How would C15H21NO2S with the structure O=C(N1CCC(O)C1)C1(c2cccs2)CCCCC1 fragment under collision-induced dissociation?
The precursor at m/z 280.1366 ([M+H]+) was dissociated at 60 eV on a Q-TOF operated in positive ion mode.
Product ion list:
77.0389	3
79.0547	6
81.0702	7
97.0113	100
123.0274	5
CCS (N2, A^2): 160.8
